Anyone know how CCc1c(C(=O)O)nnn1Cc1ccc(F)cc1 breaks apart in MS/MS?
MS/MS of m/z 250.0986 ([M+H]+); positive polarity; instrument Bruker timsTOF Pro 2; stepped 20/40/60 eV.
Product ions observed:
83.029 13
109.045 100
